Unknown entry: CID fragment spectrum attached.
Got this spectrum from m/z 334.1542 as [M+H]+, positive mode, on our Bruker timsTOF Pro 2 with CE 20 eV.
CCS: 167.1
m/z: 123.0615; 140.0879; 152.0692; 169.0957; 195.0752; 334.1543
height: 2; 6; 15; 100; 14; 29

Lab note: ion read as [M+H]+, so M = 334.1542 - 1.0073 = 333.1469 Da.
Taking C15H19F4N3O from the 47 candidates at 10 ppm (+1.5 ppm error, RDBE 6).
Assign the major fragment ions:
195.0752 C7H10F3N2O+, loss of C8H10FN
169.0957 C6H12F3N2+, loss of C9H8FNO
152.0692 C6H9F3N+, loss of C9H11FN2O
Cleaved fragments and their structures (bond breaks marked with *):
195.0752 *C(=O)NC1CCN(CC(F)(F)F)C1
169.0957 *NC1CCN(CC(F)(F)F)C1
152.0692 *C1CCN(CC(F)(F)F)C1
Hence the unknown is O=C(NCCc1ccccc1F)NC1CCN(CC(F)(F)F)C1, corresponding to C15H19F4N3O.
